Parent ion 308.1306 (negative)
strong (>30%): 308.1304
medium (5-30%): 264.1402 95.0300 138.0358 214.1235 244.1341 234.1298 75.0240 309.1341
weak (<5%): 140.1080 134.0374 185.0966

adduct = [M-H]-
formula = C16H20FNO4
smiles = c1cc(C(=O)N2CCC(CO)(CCC)C2)c(F)cc1C(=O)O
instrument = Bruker timsTOF Pro 2
collision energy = 20/40/60 eV combined
ccs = 181.8
